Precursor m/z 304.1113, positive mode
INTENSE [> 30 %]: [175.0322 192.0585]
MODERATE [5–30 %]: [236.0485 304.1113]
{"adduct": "[M+H]+", "formula": "C15H17N3O2S", "fragments": "236.0485 C10H10N3O2S+, 192.0585 C9H10N3S+, 175.0322 C9H7N2S+", "groups": "carbamate, thiophene", "smiles": "C1CCC(OC(=O)NCc2nccnc2-c2ccsc2)C1", "instrument": "Orbitrap ID-X", "collision_energy": "20% (normalized)"}
